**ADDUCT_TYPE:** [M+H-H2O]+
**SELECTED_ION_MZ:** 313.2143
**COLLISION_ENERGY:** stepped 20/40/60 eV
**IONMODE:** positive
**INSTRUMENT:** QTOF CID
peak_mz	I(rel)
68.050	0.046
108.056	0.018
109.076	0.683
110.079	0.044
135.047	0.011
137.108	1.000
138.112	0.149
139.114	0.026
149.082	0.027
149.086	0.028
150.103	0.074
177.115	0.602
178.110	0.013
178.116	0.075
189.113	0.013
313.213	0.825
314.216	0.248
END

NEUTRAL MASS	330.2168
FRAGMENTS	177.115 C9H13N4+; 137.108 C8H13N2+; 109.076 C6H9N2+
FORMULA	C17H26N6O
RDBE	8
GROUPS	alcohol, pyrrolidine, pyrazole, pyrimidine
NAME	[1-(6-{[(1-ethyl-3,5-dimethyl-1H-pyrazol-4-yl)methyl]amino}pyrimidin-4-yl)pyrrolidin-2-yl]methanol
SMILES	CCn1nc(C)c(CNc2cc(N3CCCC3CO)ncn2)c1C
